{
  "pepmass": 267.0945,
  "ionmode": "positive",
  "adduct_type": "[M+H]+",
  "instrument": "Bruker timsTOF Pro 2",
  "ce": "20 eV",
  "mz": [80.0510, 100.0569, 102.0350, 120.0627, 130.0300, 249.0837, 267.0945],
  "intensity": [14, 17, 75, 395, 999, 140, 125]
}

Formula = C13H12F2N2O2
Groups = amide, alcohol, nitrile, benzene ring, pyrrolidine
Smiles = OCC1CC(F)(F)CN1C(=O)c1ccc(C#N)cc1
